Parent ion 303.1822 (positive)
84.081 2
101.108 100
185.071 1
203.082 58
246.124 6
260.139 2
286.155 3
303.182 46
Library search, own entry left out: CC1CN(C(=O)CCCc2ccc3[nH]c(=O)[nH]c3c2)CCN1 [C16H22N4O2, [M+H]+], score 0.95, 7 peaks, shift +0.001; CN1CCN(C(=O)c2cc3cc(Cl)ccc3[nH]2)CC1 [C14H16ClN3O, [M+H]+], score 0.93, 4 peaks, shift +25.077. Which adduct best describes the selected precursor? [M+H]+. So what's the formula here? C16H22N4O2. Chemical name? 5-[4-(2-methylpiperazin-1-yl)-4-oxobutyl]-2,3-dihydro-1H-1,3-benzodiazol-2-one. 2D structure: CC1CNCCN1C(=O)CCCc1ccc2[nH]c(=O)[nH]c2c1. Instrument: Bruker timsTOF Pro 2. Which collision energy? 20 eV. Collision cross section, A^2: 174.4.
